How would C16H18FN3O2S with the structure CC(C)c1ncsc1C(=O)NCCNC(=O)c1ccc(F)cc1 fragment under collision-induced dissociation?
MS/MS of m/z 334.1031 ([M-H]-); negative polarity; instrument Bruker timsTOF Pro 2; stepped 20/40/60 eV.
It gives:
84.0040	19.6
99.0274	100.0
126.0384	21.9 C6H8NS-
207.0579	44.7 C10H8FN2O2-
334.1032	70.8 C16H17FN3O2S-
